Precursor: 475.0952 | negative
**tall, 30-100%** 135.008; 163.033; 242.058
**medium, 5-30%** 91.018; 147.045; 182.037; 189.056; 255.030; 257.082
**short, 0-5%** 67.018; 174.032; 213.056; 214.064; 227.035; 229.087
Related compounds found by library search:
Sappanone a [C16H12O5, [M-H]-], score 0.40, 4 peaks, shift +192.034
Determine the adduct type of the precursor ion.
[M-H]-
Which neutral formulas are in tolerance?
C25H21Cl2F3N2 (-1.9 ppm), C25H20N2O6S (-3.6 ppm), C16H22FN6O6PS (-3.9 ppm), C17H22Cl2F4N4O3 (+4.1 ppm), C16H16F4N8O3S (+4.7 ppm); 228 CHNOPSFCl formulas within 5 ppm
Composition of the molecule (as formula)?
C25H20N2O6S
2D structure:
COc1ccc(OC)c(C2C(C(=O)c3ccco3)=C(O)C(=O)N2c2nc3ccc(C)cc3s2)c1
Which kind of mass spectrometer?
Orbitrap ID-X
Energy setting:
NCE 45%
